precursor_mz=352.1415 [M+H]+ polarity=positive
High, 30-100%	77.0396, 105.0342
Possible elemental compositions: C13H20F3N5OS (+0.4 ppm), C18H17N5O3 (+3.1 ppm), C16H19F2N5S (+3.7 ppm); 65 CHNOPSFCl formulas within 10 ppm. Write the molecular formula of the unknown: C18H17N5O3. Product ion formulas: 105.0342 C7H5O+, 77.0396 C6H5+. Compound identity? 4-[(1-benzoylpyrrolidin-3-yl)methyl]-3-(pyrazin-2-yl)-4,5-dihydro-1,2,4-oxadiazol-5-one. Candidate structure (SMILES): O=C(c1ccccc1)N1CCC(Cn2c(-c3cnccn3)noc2=O)C1. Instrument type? Bruker timsTOF Pro 2. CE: 40 eV. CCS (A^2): 178.8.
